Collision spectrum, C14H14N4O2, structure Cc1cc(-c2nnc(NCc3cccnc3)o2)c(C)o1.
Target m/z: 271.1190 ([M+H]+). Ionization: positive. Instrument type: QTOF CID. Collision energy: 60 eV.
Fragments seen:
m/z|相対強度
65.039|0.07
79.042|0.14
80.050|0.09
92.050|0.29
93.058|1.00
107.061|0.09
120.044|0.07
135.055|0.14
